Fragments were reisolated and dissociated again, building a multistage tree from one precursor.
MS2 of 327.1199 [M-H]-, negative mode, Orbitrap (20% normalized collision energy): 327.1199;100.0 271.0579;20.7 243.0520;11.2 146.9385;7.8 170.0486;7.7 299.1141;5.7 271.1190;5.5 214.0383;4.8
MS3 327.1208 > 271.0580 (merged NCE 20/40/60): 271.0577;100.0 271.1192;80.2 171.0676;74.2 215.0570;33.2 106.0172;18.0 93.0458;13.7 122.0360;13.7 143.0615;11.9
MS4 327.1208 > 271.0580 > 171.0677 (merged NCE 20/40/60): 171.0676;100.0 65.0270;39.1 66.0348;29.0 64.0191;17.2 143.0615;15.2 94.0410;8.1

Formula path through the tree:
C15H15N6O3- -(C4H8)-> C11H7N6O3-
What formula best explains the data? C15H16N6O3. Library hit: IOX4. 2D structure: O(C(=O)c1ccc(-n2[nH]cc(-n3ccnn3)c2=O)nc1)C(C)(C)C.
